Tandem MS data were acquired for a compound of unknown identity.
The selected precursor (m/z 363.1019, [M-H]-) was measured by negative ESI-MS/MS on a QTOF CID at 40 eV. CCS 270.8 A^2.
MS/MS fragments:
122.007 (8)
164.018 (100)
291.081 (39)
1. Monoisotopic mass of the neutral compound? 364.1093
2. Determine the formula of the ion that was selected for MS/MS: C17H19N2O5S-
3. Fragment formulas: 291.081 C14H15N2O3S-; 164.018 C8H6NOS-; 122.007 C6H4NS-
4. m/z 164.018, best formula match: C8H6NOS-
5. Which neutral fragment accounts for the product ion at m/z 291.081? C3H4O2
6. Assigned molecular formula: C17H20N2O5S
7. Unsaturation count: 9
8. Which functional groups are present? carboxylic acid; amide; lactam; thioether; benzene ring
9. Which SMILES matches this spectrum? O=C(O)CCN(C(=O)c1ccc2c(c1)NC(=O)CS2)C1CCOCC1
10. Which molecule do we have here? 3-[N-(oxan-4-yl)-1-(3-oxo-3,4-dihydro-2H-1,4-benzothiazin-6-yl)formamido]propanoic acid
